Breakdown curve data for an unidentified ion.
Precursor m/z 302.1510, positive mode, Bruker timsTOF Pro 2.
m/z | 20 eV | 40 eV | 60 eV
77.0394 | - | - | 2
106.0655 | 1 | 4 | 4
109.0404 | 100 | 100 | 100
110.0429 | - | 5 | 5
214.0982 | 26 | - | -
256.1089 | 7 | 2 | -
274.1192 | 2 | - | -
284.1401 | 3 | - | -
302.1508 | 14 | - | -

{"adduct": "[M+H]+", "fragments": "214.0982 C12H12N3O+; 109.0404 C5H5N2O+", "formula": "C16H19N3O3", "smiles": "CCOC(=O)CCc1ccc(NC(=O)c2cc(C)n[nH]2)cc1"}
